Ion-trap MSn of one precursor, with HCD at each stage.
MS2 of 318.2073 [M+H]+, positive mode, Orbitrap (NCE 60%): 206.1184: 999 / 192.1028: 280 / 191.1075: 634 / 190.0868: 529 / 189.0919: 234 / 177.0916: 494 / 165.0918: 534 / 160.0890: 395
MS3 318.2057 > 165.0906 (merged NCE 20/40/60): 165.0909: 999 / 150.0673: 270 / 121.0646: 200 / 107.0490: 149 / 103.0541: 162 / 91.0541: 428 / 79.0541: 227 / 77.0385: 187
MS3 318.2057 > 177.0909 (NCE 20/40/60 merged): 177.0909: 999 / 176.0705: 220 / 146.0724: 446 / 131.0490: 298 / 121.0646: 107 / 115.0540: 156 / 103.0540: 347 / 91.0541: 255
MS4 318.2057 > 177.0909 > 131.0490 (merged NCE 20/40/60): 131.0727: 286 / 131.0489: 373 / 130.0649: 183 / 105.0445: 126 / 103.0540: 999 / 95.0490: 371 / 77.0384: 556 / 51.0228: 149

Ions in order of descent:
C19H28NO3+ -(C9H15NO)-> C10H13O2+
C19H28NO3+ -(C8H15NO)-> C11H13O2+ -(C2H6O)-> C9H7O+
1. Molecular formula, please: C19H27NO3
2. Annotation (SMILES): COc1cc2c(cc1OC)C1C(CC(C)C)C(=O)CCN1CC2
